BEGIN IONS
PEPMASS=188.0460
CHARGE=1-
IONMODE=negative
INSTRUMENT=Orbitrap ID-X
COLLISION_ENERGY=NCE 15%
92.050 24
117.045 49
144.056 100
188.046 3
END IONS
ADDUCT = [M-H]-
CANDIDATE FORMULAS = C6H11ClF3N (+0.3 ppm), C9H7N3O2 (-2.9 ppm)
FORMULA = C9H7N3O2
FRAGMENTS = 144.056 C8H6N3-
NEUTRAL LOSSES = CO2 (carbon dioxide) to 144.056
SMILES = O=C(O)c1cnn(-c2ccccc2)n1
